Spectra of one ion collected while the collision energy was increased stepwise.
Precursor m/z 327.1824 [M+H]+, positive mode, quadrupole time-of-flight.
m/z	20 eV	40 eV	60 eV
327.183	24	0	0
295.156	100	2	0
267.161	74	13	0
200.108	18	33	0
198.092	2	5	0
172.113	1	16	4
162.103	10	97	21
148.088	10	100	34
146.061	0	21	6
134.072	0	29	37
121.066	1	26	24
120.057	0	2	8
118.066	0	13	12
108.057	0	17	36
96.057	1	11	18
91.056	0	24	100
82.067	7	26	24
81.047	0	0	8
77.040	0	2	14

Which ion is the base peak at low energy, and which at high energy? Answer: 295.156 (C17H19N4O+) and 91.056 (C7H7+), respectively.
1. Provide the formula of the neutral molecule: C18H22N4O2
2. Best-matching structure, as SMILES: O=C(C(OC)c1ccccc1)N1CCC(Nc2cccnn2)CC1
